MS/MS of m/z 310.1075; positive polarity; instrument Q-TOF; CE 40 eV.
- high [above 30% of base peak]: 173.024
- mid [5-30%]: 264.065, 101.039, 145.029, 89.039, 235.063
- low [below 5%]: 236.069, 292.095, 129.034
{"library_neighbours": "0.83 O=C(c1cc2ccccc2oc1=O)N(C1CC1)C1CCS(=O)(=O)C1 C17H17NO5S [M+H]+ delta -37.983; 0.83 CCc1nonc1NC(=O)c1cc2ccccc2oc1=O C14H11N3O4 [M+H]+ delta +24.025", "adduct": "[M+H]+", "candidate_formulas": "C18H15NO4 (+0.4 ppm), C10H19N3O6S (+2.5 ppm), C19H16FNS (+4.8 ppm), C10H17ClF5N3 (-9.4 ppm), C18H16ClN3 (-9.9 ppm); 48 CHNOPSFCl formulas within 10 ppm", "formula": "C18H15NO4", "smiles": "CCOc1ccc(NC(=O)c2cc3ccccc3oc2=O)cc1"}
